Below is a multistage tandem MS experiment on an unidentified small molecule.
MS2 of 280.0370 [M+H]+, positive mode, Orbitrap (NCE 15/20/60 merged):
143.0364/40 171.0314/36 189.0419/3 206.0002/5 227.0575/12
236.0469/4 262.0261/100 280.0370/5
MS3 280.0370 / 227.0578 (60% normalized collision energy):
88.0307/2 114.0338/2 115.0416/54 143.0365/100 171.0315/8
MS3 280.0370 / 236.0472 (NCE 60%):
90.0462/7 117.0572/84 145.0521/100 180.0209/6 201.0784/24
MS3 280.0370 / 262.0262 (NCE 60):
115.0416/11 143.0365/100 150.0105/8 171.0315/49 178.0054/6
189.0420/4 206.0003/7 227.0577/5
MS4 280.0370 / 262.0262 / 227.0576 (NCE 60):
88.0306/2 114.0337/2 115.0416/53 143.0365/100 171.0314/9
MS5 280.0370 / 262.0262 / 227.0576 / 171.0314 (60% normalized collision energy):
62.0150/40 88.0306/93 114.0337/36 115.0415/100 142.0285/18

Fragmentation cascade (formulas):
C13H11ClNO4+, minus ClH2O gives C13H9NO3+
C13H11ClNO4+, minus CO2 gives C12H11ClNO2+
C13H11ClNO4+, minus H2O gives C13H9ClNO3+, minus Cl gives C13H9NO3+, minus C3H4O gives C10H5NO2+
{"formula": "C13H10ClNO4", "smiles": "O=C(O)c1c[nH]cc1-c1cc(Cl)c2c(c1)OCCO2", "name": "4-(8-chloro-2,3-dihydro-1,4-benzodioxin-6-yl)-1H-pyrrole-3-carboxylic acid"}
